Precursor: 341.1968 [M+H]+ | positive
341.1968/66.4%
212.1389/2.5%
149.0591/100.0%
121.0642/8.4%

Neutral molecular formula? C19H24N4O2. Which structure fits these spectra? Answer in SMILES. CCOc1ccccc1C(=O)N1CCC(c2nc(C3CC3)n[nH]2)CC1. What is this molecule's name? 4-(5-CYCLOPROPYL-4H-1,2,4-TRIAZOL-3-YL)-1-(2-ETHOXYBENZOYL)PIPERIDINE. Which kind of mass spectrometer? Orbitrap ID-X. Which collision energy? NCE 20%.
